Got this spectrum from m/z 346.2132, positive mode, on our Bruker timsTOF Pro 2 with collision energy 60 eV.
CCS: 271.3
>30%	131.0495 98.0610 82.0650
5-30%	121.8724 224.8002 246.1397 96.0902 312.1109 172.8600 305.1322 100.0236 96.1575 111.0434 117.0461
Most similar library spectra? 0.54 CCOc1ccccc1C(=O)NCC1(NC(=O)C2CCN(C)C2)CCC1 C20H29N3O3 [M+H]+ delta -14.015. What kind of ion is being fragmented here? [M+H]+. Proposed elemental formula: C19H27N3O3. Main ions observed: 131.0495 C9H7O+; 98.0610 C5H8NO+; 82.0650 C5H8N+. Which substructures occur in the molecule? amide, methoxy, urea, benzene ring, piperidine. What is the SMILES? COc1cccc(C2CC(NC(=O)N3CCC(NC(C)=O)CC3)C2)c1.
